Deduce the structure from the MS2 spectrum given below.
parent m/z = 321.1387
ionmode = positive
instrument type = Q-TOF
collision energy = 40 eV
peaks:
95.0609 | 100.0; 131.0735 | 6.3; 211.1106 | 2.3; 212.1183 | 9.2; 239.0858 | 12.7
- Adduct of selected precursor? [M+H]+
- What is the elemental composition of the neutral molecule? C15H20N4O2S
- Candidate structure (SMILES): CN(C)S(=O)(=O)c1ccc2c(c1)N(Cc1nccn1C)CC2
